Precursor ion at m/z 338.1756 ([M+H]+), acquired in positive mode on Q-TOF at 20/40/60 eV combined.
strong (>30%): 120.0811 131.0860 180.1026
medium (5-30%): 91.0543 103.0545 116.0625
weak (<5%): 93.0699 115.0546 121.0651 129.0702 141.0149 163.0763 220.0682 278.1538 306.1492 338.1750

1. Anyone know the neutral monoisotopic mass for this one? 337.1678
2. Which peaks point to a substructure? 120.0811 = phenylalanine immonium, 91.0543 = benzyl/tropylium
3. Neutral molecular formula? C21H23NO3
4. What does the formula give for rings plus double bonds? 11
5. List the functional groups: ester; amide; methoxy; benzene ring
6. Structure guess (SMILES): COC(=O)C(Cc1ccccc1)NC(=O)C1CCCc2ccccc21
